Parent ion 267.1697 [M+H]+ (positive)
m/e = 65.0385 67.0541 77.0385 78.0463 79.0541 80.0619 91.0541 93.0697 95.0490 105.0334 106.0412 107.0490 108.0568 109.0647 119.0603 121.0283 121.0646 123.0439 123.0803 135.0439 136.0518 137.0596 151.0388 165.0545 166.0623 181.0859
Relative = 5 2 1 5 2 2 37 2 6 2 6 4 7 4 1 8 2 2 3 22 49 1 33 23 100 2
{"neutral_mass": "266.1630", "candidate_formulas": "C9H23ClN6O (+0.9 ppm), C14H22N2O3 (-2.3 ppm), C7H19FN8O2 (+3.5 ppm), C14H25ClF2 (+4.3 ppm); 7 CHNOPSFCl formulas within 5 ppm", "formula": "C14H22N2O3", "fragments": "166.0623 C9H10O3+, 136.0518 C8H8O2+, 91.0541 C7H7+", "diagnostic_ions": "107.0490 = hydroxybenzyl, 91.0541 = benzyl/tropylium", "rdbe": "5", "name": "Trimetazidine", "smiles": "COc1ccc(CN2CCNCC2)c(OC)c1OC", "instrument": "Orbitrap ID-X", "collision_energy": "NCE 60%"}
